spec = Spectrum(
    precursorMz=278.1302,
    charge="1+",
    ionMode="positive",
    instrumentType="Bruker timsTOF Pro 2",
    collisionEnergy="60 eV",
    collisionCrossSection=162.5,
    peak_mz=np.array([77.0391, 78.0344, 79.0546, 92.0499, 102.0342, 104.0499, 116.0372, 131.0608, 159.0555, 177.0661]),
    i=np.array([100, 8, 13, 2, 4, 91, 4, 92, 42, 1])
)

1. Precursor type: [M+H]+
2. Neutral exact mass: 277.1227
3. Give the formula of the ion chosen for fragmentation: C14H17FN3O2+
4. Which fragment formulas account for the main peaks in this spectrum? 159.0555 C9H7N2O+, 131.0608 C8H7N2+, 116.0372 C7H4N2+, 102.0342 C7H4N+, 78.0344 C5H4N+
5. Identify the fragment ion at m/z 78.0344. C5H4N+
6. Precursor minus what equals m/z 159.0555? C5H10FNO
7. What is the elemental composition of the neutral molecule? C14H16FN3O2
8. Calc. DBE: 8
9. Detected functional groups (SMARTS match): amide, alcohol, pyridine, pyrrolidine, imidazole
10. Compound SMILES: n12ccc(C)cc1nc(C(=O)N1CC(F)CC1CO)c2
11. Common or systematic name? [(2S,4S)-4-fluoro-1-{7-methylimidazo[1,2-a]pyridine-2-carbonyl}pyrrolidin-2-yl]methanol
